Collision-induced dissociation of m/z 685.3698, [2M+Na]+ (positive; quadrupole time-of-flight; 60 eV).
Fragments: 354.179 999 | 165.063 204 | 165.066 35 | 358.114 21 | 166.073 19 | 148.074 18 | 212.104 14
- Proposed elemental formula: C18H25N3O3
- What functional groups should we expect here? amide; urea; benzene ring; pyrrolidine
- SMILES: c1ccc(C23COCC2CN(C(=O)NC(C)C(=O)N(C)C)C3)cc1
- Give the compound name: (2S)-2-{[(3aRS,6aRS)-3a-phenyl-hexahydro-1H-furo[3,4-c]pyrrole-5-carbonyl]amino}-N,N-dimethylpropanamide
